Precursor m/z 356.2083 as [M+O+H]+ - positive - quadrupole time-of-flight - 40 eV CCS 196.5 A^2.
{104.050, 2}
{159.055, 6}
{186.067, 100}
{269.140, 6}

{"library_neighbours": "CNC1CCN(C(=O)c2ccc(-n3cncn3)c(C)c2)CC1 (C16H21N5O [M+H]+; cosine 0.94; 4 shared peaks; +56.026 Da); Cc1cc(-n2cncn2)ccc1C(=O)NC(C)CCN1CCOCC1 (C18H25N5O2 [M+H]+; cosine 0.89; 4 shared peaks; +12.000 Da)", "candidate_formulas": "C11H27ClFN9 (-0.3 ppm), C19H25N5O (+0.6 ppm), C16H26FN5O2 (-2.8 ppm), C13H30ClN5O3 (+7.1 ppm); 22 CHNOPSFCl formulas within 10 ppm", "formula": "C19H25N5O", "fragments": "269.140 C15H17N4O+; 186.067 C10H8N3O+", "groups": "amide; tertiary amine; benzene ring; piperidine; pyrrolidine", "smiles": "Cc1cc(C(=O)N2CCC(N3CCCC3)CC2)ccc1-n1cncn1"}
